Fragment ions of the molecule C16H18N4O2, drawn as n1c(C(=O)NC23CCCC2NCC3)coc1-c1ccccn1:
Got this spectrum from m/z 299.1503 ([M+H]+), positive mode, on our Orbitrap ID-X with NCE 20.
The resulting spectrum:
| 110.0963 | 17 |
| 190.0610 | 7 |
| 282.1239 | 9 |
| 299.1503 | 100 |
